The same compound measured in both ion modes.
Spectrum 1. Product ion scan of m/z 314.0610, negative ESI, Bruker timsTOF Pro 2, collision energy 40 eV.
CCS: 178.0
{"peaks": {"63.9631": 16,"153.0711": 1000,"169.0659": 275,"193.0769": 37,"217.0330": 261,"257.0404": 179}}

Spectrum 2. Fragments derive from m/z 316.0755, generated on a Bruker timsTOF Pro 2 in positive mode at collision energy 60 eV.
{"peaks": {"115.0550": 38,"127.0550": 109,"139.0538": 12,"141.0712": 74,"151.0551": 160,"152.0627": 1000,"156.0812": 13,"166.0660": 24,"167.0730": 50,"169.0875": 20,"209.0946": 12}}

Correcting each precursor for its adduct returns 315.0683 from 314.0610 as [M-H]-; 315.0682 from 316.0755 as [M+H]+.
Which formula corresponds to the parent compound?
C15H13N3O3S
Which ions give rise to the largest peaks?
from the [M-H]- precursor, 217.0330 C12H9O2S-, 153.0711 C12H9-
Structure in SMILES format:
Cc1nc(NS(=O)(=O)c2ccc(-c3ccccc3)cc2)no1
